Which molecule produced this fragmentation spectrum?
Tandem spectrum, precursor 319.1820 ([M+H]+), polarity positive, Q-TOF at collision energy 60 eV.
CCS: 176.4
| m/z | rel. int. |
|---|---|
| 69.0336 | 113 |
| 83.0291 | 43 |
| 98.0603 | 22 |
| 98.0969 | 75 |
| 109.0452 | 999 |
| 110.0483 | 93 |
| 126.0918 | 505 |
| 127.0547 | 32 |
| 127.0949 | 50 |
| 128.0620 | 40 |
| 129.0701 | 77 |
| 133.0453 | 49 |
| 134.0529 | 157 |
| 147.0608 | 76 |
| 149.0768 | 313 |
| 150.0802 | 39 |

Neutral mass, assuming [M+H]+: 319.1820 - 1.0073 = 318.1747 Da.
A 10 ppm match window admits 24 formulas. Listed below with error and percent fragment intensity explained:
C18H23FN2O2 +1.2 ppm, 98%
C15H24F2N2O3 -2.4 ppm, 70%
C11H20F2N8O +6.0 ppm, 88%
C15H27FN2O2S -9.4 ppm, 70%
The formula C18H23FN2O2 best accounts for the observed fragments, at +1.2 ppm and RDBE 8.
Top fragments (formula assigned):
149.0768 C10H10F+, loss of C8H14N2O2
147.0608 C10H8F+, loss of C8H16N2O2
134.0529 C9H7F+, loss of C9H17N2O2
129.0701 C10H9+, loss of C8H15FN2O2
126.0918 C7H12NO+, loss of C11H12FNO
109.0452 C7H6F+, loss of C11H18N2O2; fluorobenzyl
69.0336 C4H5O+, loss of C14H19FN2O
Fragment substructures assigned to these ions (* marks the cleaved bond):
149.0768 *C1CCCc2ccc(F)cc21
147.0608 *C1CCCc2ccc(F)cc21
134.0529 *CCCc1ccc(F)cc1*
129.0701 *c1ccc2c(c1)C(*)CCC2
Formula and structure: C18H23FN2O2; CCC(C(=O)NC1CCCc2ccc(F)cc21)N1CCCC1=O
